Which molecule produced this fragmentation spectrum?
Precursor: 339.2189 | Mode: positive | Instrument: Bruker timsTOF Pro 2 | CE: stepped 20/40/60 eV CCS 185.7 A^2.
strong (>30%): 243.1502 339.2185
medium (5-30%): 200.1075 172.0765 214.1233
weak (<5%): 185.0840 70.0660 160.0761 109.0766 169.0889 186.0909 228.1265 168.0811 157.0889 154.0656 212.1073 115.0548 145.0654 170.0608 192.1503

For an [M+H]+ ion, the uncharged species has mass 339.2189 - 1.0073 = 338.2116 Da.
Mass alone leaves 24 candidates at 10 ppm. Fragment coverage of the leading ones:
C12H28ClFN8 +2.0 ppm, 86%
C20H26N4O +2.8 ppm, 100%
C10H24F2N10O +4.0 ppm, 91%
C13H23FN10 +7.4 ppm, 86%
The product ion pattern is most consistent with C20H26N4O (mass error +2.8 ppm, RDBE 10).
What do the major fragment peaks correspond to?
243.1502 C15H19N2O+, loss of C5H8N2
214.1233 C14H16NO+, loss of C6H11N3
200.1075 C13H14NO+, loss of C7H13N3
172.0765 C11H10NO+, loss of C9H17N3
169.0889 C12H11N+, loss of C8H16N3O
160.0761 C10H10NO+, loss of C10H17N3
109.0766 C6H9N2+, loss of C14H18N2O
70.0660 C4H8N+, loss of C16H19N3O
Interpreted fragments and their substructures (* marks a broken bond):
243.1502 *CN1CCC(c2c[nH]c3ccc(OC)cc23)CC1
214.1233 *CCC(CC*)c1c[nH]c2ccc(OC)cc12
160.0761 *C(*)c1c[nH]c2ccc(OC)cc12
109.0766 *CCc1ccnn1C
This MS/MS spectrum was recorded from COc1ccc2[nH]cc(C3CCN(CCc4ccnn4C)CC3)c2c1, which has the formula C20H26N4O.
